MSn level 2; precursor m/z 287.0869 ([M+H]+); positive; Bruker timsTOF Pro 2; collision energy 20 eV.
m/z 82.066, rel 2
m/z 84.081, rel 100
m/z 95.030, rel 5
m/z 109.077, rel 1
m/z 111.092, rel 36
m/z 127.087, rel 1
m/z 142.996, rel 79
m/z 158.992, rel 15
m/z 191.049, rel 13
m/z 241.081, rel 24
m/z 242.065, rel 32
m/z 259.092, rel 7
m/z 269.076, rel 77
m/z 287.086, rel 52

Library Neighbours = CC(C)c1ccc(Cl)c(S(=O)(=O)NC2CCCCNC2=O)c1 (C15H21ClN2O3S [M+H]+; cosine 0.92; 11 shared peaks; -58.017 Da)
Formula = C12H15FN2O3S
Smiles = O=C1NCCCCC1NS(=O)(=O)c1ccc(F)cc1
